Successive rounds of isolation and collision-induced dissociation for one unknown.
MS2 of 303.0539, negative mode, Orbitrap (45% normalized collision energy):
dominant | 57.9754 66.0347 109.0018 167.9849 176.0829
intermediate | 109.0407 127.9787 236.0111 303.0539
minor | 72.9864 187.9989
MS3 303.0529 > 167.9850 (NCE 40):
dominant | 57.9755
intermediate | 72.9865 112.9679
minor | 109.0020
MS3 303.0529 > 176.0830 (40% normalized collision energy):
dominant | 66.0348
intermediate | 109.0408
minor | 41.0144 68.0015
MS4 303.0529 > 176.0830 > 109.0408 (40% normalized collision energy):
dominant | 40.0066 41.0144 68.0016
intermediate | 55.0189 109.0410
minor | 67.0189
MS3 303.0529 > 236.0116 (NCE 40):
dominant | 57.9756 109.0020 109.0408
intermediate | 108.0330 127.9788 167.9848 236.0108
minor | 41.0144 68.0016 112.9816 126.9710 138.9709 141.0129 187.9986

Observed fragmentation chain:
C11H10F3N4OS- -(C8H9NO)-> C3HF3N3S-
C11H10F3N4OS- -(C4H5N)-> C7H5F3N3OS-
{"adduct": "[M-H]-", "formula": "C11H11F3N4OS", "smiles": "O=C(CCCn1cccc1)Nc1nnc(C(F)(F)F)s1"}
